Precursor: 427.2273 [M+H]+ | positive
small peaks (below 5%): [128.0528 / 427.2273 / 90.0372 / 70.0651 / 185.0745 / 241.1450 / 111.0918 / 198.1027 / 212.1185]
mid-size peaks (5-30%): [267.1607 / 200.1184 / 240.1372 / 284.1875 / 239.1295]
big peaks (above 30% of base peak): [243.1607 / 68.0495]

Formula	C22H30N6OS
Rdbe	11
Smiles	Cc1cc(N2CCN(C3CNC(C(=O)N4CCSC4)C3)CC2)n(-c2ccccc2)n1
Name	Teneligliptin
Instrument	Orbitrap ID-X
Collision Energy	45% (normalized)
